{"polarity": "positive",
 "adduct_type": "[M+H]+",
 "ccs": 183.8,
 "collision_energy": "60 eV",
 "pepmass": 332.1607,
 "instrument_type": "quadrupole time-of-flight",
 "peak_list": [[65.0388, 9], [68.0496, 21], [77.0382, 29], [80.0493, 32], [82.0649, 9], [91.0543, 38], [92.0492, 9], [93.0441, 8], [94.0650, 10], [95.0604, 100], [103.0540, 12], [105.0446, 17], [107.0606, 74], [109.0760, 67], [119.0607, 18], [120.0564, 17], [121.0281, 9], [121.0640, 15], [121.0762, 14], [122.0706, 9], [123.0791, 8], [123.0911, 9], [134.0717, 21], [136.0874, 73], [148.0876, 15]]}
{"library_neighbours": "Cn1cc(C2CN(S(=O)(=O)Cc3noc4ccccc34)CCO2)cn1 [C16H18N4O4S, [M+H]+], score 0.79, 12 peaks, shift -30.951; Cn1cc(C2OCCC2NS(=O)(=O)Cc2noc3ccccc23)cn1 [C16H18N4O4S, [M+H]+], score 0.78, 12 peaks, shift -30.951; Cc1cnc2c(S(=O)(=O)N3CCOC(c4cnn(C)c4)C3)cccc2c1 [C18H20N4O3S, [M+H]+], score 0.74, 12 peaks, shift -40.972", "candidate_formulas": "C17H21N3O4 (+0.7 ppm), C15H26NO5P (-4.3 ppm), C16H24F2NO2P (+6.5 ppm), C13H27ClFNO5 (-8.3 ppm); 44 CHNOPSFCl formulas within 10 ppm", "formula": "C17H21N3O4", "fragments": "136.0874 C7H10N3+, 107.0606 C6H7N2+, 95.0604 C5H7N2+", "smiles": "Cn1cc(C2CN(CCOc3cccc(C(=O)O)c3)CCO2)cn1"}
